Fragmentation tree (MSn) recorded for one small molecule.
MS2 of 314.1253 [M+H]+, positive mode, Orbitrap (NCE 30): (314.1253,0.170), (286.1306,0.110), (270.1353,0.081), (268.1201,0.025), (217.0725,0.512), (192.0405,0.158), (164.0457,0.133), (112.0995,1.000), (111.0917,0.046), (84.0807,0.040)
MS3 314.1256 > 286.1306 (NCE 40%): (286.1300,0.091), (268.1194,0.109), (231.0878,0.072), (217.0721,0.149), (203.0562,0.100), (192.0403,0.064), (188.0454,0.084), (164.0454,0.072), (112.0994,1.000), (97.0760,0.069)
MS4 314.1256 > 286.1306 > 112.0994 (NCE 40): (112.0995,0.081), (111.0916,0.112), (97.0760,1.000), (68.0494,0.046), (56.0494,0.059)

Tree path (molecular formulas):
C15H16N5O3+ -(CO)-> C14H16N5O2+ -(C8H4N3O2)-> C6H12N2+
Question: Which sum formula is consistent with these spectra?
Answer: C15H15N5O3
Question: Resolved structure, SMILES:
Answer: O=C(c1cc2c(=O)nc[nH]c2cn1)N1CCN(C2CC2)C(=O)C1
